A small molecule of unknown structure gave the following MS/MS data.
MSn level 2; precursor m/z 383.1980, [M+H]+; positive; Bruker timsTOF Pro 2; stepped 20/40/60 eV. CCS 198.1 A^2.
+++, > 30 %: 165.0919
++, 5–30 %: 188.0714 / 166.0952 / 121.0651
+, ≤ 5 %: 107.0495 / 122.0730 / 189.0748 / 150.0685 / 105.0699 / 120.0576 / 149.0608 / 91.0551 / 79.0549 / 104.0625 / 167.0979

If [M+H]+ is correct, the neutral compound is 383.1980 - 1.0073 = 382.1907 Da.
Formula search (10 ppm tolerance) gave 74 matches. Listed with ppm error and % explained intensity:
C19H27FN2O5 +0.8 ppm, 98%
C22H26N2O4 +3.8 ppm, 98%
C19H30N2O4S -5.0 ppm, 100%
Tie-break: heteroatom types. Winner C22H26N2O4 (+3.8 ppm, RDBE 11); runner-up C19H30N2O4S needs more element kinds.
Given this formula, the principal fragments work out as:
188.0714 C11H10NO2+, loss of C11H17NO2
165.0919 C10H13O2+, loss of C12H14N2O2
122.0730 C8H10O+, loss of C14H17N2O3
121.0651 C8H9O+, loss of C14H18N2O3; methoxybenzyl
107.0495 C7H7O+, loss of C15H20N2O3; hydroxybenzyl
So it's c12cc(C(=O)N(C)Cc3cc(OC)c(OC)cc3C)ccc1NC(=O)CCC2, which fits C22H26N2O4.
A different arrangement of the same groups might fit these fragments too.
